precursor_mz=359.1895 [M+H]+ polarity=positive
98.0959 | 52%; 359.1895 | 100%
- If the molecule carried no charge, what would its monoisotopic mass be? 358.1827
- Formula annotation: C19H26N4OS
- Give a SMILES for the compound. Cc1nc2ccc(C(=O)NC3CCN(C4CCN(C)CC4)C3)cc2s1
- Which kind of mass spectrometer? Orbitrap ID-X
- CE: NCE 20
